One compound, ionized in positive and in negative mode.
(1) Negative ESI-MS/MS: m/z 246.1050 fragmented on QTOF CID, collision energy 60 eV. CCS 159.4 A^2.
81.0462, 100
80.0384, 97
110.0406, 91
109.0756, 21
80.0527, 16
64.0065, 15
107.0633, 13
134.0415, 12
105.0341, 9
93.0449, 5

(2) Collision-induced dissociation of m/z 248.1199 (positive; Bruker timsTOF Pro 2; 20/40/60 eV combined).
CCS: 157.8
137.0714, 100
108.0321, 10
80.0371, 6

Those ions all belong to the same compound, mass 247.1123 from 246.1050 as [M-H]-, 247.1126 from 248.1199 as [M+H]+.
Q: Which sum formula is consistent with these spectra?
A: C13H14FN3O
Q: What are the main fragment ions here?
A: from the [M-H]- precursor, 110.0406 C6H5FN-, 109.0756 C6H9N2-, 81.0462 C4H5N2-, 80.0384 C4H4N2-, 64.0065 C3N2-
Q: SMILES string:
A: CCCc1cc(C(=O)Nc2ccc(F)cc2)[nH]n1
